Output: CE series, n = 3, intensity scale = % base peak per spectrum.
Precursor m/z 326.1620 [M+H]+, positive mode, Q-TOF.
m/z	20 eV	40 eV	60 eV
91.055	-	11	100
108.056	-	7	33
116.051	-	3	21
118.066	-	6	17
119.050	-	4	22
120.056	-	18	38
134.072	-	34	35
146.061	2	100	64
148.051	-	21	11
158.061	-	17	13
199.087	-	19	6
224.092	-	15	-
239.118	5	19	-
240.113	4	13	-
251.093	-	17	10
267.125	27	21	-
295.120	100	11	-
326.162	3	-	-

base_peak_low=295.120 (C16H15N4O2+); base_peak_high=91.055 (C7H7+)
Question: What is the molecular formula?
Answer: C17H19N5O2
Question: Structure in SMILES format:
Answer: n1oc(CNc2ccc(C)cc2C(=O)NC)cc1-c1cnn(C)c1
